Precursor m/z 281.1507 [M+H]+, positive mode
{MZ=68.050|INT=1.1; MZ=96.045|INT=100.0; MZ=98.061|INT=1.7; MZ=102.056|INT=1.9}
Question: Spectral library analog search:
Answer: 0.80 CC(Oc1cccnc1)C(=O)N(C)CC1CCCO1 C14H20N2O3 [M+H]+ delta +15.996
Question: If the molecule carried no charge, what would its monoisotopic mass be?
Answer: 280.1423
Question: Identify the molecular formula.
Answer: C14H20N2O4
Question: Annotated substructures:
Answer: amide, morpholine
Question: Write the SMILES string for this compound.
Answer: Cc1cnc(COCC(=O)N2CCOCC23CCC3)o1
Question: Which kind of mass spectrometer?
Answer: Bruker timsTOF Pro 2
Question: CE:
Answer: 60 eV
